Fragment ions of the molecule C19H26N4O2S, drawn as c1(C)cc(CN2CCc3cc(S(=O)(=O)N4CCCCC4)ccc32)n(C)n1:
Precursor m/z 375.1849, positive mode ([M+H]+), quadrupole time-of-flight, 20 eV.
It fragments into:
+++ (above 30% of base peak): 226.135 [C14H16N3+], 290.097 [C14H16N3O2S+]. ++ (5-30%): 109.077 [C6H9N2+], 242.130, 375.186 [C19H27N4O2S+]. + (below 5%): 84.082 [C5H10N+].
